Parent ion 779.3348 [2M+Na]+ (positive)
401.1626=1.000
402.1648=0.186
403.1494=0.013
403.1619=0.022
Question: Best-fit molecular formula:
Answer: C18H26N4O3S
Question: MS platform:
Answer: Bruker timsTOF Pro 2
Question: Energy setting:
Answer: 40 eV
Question: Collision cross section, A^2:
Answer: 272.5
